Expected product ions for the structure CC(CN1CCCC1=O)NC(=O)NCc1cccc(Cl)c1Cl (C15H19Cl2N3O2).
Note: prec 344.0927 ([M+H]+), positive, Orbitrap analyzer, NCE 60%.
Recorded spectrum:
126.0912 : 100 (C7H12NO+); 158.9763 : 61 (C7H5Cl2+); 69.0332 : 30 (C4H5O+); 98.0962 : 12 (C6H12N+); 58.0649 : 10 (C3H8N+); 98.0598 : 4 (C5H8NO+); 55.0540 : 3 (C4H7+)
